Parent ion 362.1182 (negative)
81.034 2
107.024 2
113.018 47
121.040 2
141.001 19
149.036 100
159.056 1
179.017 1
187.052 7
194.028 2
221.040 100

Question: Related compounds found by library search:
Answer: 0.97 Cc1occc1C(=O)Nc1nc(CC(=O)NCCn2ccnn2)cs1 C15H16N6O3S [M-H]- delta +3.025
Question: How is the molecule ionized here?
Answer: [M-H]-
Question: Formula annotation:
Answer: C17H21N3O4S
Question: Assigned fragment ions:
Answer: 221.040 C10H9N2O2S-; 113.018 C4H5N2S-
Question: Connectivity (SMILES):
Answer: C1(C(C)NC(=O)Cc2csc(NC(=O)c3ccoc3C)n2)CCOC1
Question: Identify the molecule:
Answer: 2-methyl-N-[4-({[1-(oxolan-3-yl)ethyl]carbamoyl}methyl)-1,3-thiazol-2-yl]furan-3-carboxamide
Question: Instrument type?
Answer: Bruker timsTOF Pro 2
Question: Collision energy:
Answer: 40 eV
Question: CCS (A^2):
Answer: 186.7
